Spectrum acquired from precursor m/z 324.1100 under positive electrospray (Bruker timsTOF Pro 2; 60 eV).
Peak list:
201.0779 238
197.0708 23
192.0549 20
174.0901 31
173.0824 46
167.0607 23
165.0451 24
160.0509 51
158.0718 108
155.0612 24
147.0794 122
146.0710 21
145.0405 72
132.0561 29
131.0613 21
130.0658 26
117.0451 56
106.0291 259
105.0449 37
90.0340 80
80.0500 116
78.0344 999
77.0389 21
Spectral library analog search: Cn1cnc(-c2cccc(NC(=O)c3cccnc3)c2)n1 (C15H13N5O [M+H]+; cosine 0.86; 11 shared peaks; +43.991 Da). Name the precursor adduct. [M+H]+. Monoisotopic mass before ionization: 323.1018. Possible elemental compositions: C16H13N5O3 (+2.7 ppm), C15H18ClN3O3 (-2.9 ppm), C14H10FN9 (-4.9 ppm); 52 CHNOPSFCl formulas within 10 ppm. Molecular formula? C16H13N5O3. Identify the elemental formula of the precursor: C16H14N5O3+. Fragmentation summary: 201.0779 C10H9N4O+; 173.0824 C9H9N4+; 158.0718 C9H8N3+; 106.0291 C6H4NO+; 105.0449 C6H5N2+; 90.0340 C6H4N+; 80.0500 C5H6N+; 78.0344 C5H4N+. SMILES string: Cc1nc(-c2cccc(NC(=O)c3ccc(C(=O)O)nc3)c2)n[nH]1.
